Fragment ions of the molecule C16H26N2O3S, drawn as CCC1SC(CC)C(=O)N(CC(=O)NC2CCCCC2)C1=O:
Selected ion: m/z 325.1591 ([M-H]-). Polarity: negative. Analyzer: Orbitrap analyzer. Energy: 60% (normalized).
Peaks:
"m/z","intensidade"
"41.998","36"
"69.034","15"
"72.003","11"
"73.011","58"
"98.991","14"
"101.006","10"
"115.058","37"
"122.024","7"
"136.076","18"
"137.048","65"
"143.053","70"
"148.076","8"
"151.063","12"
"152.071","34"
"153.103","40"
"155.119","12"
"166.087","46"
"181.098","52"
"255.117","13"
"267.081","100"
